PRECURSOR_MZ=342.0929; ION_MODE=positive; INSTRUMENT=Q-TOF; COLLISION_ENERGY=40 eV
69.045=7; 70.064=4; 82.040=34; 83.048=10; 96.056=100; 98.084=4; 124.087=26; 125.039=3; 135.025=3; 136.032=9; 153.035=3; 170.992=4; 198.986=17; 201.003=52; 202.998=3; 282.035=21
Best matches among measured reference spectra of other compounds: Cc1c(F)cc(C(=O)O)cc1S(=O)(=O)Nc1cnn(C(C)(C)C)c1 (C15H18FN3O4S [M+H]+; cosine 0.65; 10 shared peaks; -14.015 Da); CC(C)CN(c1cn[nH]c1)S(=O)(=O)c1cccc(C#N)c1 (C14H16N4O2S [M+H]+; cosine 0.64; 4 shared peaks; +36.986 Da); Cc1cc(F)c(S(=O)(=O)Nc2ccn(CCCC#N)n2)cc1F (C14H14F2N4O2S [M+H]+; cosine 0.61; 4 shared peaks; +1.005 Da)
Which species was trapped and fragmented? [M+H]+
Mass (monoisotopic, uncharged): 341.0846
Molecular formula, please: C14H16FN3O4S
Interpreted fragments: 282.035 C11H9FN3O3S+; 201.003 C8H6FO3S+; 124.087 C6H10N3+; 96.056 C4H6N3+; 82.040 C3H4N3+
Report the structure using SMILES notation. CCCn1cc(NS(=O)(=O)c2cc(C(=O)O)cc(F)c2C)cn1
